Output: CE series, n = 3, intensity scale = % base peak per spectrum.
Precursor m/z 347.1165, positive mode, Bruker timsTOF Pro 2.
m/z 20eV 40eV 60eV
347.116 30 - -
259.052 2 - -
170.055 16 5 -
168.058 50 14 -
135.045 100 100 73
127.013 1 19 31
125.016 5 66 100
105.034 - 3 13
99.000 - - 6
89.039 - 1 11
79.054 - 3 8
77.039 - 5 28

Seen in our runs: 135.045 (C8H7O2+) tops the low-energy scan, 125.016 (C7H6Cl+) tops the high-energy scan.
{"adduct": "[M+H]+", "fragments": "168.058 C9H11ClN+, 135.045 C8H7O2+, 125.016 C7H6Cl+, 105.034 C7H5O+, 89.039 C7H5+, 77.039 C6H5+", "formula": "C18H19ClN2O3", "smiles": "CN(CC(=O)NCc1ccc2c(c1)OCO2)Cc1cccc(Cl)c1"}
